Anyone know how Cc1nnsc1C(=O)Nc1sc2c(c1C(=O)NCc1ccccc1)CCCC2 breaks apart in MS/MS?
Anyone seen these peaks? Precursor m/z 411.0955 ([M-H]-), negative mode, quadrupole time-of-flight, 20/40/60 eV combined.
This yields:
411.095; 999 C20H19N4O2S2-
323.122; 330
311.086; 324 C17H15N2O2S-
295.091; 61 C17H15N2OS-
293.075; 47 C17H13N2OS-
283.055; 26 C15H11N2O2S-
264.039; 23
250.036; 73
232.067; 66 C12H12N2OS-
231.060; 30 C12H11N2OS-
176.041; 59 C9H8N2S-
70.996; 99
Collision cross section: 199.4
